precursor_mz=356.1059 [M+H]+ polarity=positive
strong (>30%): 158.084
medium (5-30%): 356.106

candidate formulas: C8H21ClF2N5O4P (-0.4 ppm), C18H17N3O3S (-1.2 ppm), C12H18N7O2PS (+1.7 ppm), C11H11F6N7 (+1.7 ppm), C12H22ClN3O5S (+4.9 ppm); 48 CHNOPSFCl formulas within 5 ppm
formula: C18H17N3O3S
precursor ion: C18H18N3O3S+
groups: amide, aniline nitrogen, sulfonamide, benzene ring, pyridine
smiles: O=S(=O)(c1ccc(C(=O)NC)cc1)N(C)c1cccc2cccnc12
instrument: Orbitrap ID-X
collision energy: 15% (normalized)
